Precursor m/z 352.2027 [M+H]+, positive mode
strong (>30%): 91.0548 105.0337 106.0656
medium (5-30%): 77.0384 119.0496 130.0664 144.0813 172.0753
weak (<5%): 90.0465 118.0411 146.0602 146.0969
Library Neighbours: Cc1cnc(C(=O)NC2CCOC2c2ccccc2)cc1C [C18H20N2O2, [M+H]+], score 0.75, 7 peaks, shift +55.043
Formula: C21H25N3O2
Fragments: 106.0656 C7H8N+, 105.0337 C7H5O+, 91.0548 C7H7+
Smiles: CN(C)Cc1ccc(C(=O)NC2CCC(=O)NC2c2ccccc2)cc1
Instrument: Bruker timsTOF Pro 2
Collision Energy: 60 eV
Ccs: 188.2
